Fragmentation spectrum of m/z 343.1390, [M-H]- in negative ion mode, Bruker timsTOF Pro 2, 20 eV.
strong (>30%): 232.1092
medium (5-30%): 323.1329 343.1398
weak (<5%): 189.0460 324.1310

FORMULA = C15H19F3N4O2
NEUTRAL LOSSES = FH (hydrogen fluoride) to 323.1329
GROUPS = amide, lactam, pyrazole, trifluoromethyl
SMILES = Cn1ncc2c1CCCC2NC(=O)C1CC(=O)N(CC(F)(F)F)C1
